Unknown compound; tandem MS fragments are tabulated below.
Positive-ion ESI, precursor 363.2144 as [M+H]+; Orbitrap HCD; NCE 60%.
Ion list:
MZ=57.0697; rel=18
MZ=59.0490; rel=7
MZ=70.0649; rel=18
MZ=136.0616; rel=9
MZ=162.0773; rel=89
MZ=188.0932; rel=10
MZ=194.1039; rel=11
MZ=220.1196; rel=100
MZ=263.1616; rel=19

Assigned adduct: [M+H]+. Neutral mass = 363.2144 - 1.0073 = 362.2071 Da.
Q: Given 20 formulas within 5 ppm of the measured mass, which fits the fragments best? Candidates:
C17H26N6O3 +1.3 ppm, 100%
C17H34N2O2S2 +2.6 ppm, 62%
C13H30F3N4O2P +3.5 ppm, 65%
Evidence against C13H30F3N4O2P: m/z 162.0773 is matched only by C7H8N5+ from C17H26N6O3.
C17H26N6O3 accounts for the largest share of fragment intensity and is selected (+1.3 ppm, RDBE 8).
MS2 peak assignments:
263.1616 C12H19N6O+, loss of a Boc group, as isobutene + CO2 (C5H8O2)
220.1196 C10H14N5O+, loss of C7H13NO2
194.1039 C8H12N5O+, loss of C9H15NO2
188.0932 C9H10N5+, loss of C8H17NO3
162.0773 C7H8N5+, loss of C10H19NO3
136.0616 C5H6N5+, loss of C12H21NO3; protonated adenine
70.0649 C4H8N+, loss of C13H19N5O3
59.0490 C3H7O+, loss of C14H20N6O2
57.0697 C4H9+, loss of C13H18N6O3; butyl cation
Result: tert-butyl 4-[9-(2-methoxyethyl)-9H-purin-6-yl]piperazine-1-carboxylate | C17H26N6O3 | COCCn1cnc2c(N3CCN(C(=O)OC(C)(C)C)CC3)ncnc21
